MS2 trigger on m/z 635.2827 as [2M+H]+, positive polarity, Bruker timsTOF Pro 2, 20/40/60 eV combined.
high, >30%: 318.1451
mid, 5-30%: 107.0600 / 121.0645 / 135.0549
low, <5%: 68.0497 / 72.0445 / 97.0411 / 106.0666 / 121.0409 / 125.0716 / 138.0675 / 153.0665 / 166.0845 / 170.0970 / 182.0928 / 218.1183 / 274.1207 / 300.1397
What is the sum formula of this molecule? C16H19N3O4
Q: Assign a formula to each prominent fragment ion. 318.1451 C16H20N3O4+, 135.0549 C7H7N2O+, 121.0645 C8H9O+, 107.0600 C6H7N2+, 106.0666 C7H8N+
Ring/double-bond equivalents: 9
Any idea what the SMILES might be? Cc1ccc(OCC(=O)NC2COCC2Oc2cn[nH]c2)cc1
